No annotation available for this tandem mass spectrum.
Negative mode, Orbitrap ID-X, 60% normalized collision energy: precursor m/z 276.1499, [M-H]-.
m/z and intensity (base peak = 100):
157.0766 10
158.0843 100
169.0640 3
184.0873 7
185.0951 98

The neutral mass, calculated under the [M-H]- assumption, is 276.1499 + 1.0073 = 277.1572 Da.
Mass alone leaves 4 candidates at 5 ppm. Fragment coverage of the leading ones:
C10H23N5O2S -0.3 ppm, 0%
C8H17F2N9 -1.2 ppm, 100%
C10H20F5N3 -2.0 ppm, 49%
C18H19N3 -2.6 ppm, 100%
Coverage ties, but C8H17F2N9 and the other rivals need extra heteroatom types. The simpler C18H19N3 is right (-2.6 ppm; RDBE 11).
Which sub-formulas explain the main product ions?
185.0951 C11H11N3-, loss of C7H7
184.0873 C11H10N3-, loss of toluene (C7H8)
169.0640 C10H7N3-, loss of C8H11
158.0843 C10H10N2-, loss of C8H8N
157.0766 C10H9N2-, loss of C8H9N
Annotation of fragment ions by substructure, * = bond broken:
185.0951 *Nc1cccc(-c2nc(C)c(C)[nH]2)c1
184.0873 *Nc1cccc(-c2nc(C)c(C)[nH]2)c1
Assigned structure c1ccc(-c2nc(C)c(C)[nH]2)cc1NCc1ccccc1; molecular formula C18H19N3.
